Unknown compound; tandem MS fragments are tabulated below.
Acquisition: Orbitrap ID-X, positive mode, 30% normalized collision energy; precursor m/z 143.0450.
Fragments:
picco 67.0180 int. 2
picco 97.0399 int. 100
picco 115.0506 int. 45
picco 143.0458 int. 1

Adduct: [M+H]+
Neutral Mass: 142.0378
Fragments: 115.0506 C4H7N2O2+, 97.0399 C4H5N2O+
Neutral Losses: CO (carbon monoxide) to 115.0506; CH2O2 (formic acid (or H2O + CO)) to 97.0399
Formula: C5H6N2O3
Rdbe: 4
Name: 2-(5-oxo-4,5-dihydro-1H-pyrazol-3-yl)acetic acid
Smiles: O=C(O)CC1=NNC(=O)C1
